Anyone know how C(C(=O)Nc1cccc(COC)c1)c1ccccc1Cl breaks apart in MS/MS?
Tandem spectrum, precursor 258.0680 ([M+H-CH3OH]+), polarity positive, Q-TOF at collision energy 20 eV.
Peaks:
mz,intensity,formula
106.0654,6,C7H8N+
132.0453,3,C8H6NO+
146.0604,2,C9H8NO+
179.0862,8,
180.0925,5,
181.0903,3,C13H11N+
183.0677,4,
194.0971,46,C14H12N+
204.0811,7,C15H10N+
207.0684,3,C14H9NO+
215.0629,2,
216.0560,2,C13H11ClN+
222.0918,100,C15H12NO+
230.0733,32,C14H13ClN+
258.0684,64,C15H13ClNO+
